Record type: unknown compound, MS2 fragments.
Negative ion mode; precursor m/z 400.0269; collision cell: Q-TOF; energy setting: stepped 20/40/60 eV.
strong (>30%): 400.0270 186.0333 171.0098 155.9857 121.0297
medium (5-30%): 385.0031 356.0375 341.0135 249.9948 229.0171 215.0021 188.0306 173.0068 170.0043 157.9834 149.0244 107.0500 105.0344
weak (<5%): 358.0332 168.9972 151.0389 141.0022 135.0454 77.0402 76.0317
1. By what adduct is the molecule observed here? [M-H]-
2. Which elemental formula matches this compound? C16H16ClNO7S
3. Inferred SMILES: COc1cc(OC)c(NS(=O)(=O)c2cc(C(=O)O)ccc2OC)cc1Cl
4. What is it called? 3-[(5-chloro-2,4-dimethoxyphenyl)sulfamoyl]-4-methoxybenzoic acid
